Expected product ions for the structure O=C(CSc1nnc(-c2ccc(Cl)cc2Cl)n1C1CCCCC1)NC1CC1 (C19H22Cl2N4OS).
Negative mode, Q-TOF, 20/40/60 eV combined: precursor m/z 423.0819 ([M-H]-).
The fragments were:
abundant (30-100%): 326.029 423.084
less abundant (5-30%): 123.092 243.952
low abundance (0-5%): 257.964 294.054 340.046
CCS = 197.6
